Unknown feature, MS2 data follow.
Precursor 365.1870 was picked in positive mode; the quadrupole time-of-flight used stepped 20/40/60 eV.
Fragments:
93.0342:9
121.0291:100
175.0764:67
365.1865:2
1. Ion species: [M+H]+
2. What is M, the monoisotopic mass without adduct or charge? 364.1787
3. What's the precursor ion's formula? C22H25N2O3+
4. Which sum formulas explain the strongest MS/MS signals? 175.0764 C11H11O2+; 121.0291 C7H5O2+; 93.0342 C6H5O+
5. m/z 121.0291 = C7H5O2+
6. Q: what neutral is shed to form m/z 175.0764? C11H14N2O
7. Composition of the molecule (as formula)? C22H24N2O3
8. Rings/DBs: 12
9. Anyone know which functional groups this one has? amide; benzene ring
10. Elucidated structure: CC(=O)N1CCCN(C(=O)c2ccc(OCC3CC3)cc2)c2ccccc21
